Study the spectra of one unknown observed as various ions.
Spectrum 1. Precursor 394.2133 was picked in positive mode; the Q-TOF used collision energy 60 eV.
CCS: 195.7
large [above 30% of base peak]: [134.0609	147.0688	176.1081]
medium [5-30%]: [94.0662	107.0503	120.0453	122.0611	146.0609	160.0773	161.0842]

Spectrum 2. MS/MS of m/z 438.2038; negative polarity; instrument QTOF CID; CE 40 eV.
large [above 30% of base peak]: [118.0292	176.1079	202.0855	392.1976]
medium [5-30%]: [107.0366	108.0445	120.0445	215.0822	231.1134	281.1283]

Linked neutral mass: 393.2060 from 394.2133 as [M+H]+, 393.2056 from 438.2038 as [M+HCOO]-
Formula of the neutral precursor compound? C23H27N3O3. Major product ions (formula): from the [M+HCOO]- precursor, 392.1976 C23H26N3O3-; 215.0822 C12H11N2O2-; 202.0855 C12H12NO2-; 176.1079 C11H14NO-; 118.0292 C7H4NO-. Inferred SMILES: CCC1CN(CC(=O)NCc2cccc(C(=O)NC3CC3)c2)c2ccccc2O1. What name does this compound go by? N-cyclopropyl-3-{[2-(2-ethyl-3,4-dihydro-2H-1,4-benzoxazin-4-yl)acetamido]methyl}benzamide.
